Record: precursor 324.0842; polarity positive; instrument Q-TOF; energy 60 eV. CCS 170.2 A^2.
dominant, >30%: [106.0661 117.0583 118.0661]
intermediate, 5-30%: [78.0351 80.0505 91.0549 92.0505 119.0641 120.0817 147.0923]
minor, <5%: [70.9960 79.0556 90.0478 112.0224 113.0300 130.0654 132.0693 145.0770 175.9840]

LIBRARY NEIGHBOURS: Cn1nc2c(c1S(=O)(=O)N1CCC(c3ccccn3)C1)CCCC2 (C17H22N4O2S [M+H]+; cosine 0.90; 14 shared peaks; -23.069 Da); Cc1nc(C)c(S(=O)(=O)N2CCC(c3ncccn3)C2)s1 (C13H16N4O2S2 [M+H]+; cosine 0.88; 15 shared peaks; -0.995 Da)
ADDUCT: [M+H]+
NEUTRAL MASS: 323.0762
FORMULA: C14H17N3O2S2
FRAGMENTS: 120.0817 C8H10N+, 118.0661 C8H8N+, 117.0583 C8H7N+, 106.0661 C7H8N+, 78.0351 C5H4N+
SMILES: Cc1nc(C)c(S(=O)(=O)N2CCC(c3ccccn3)C2)s1
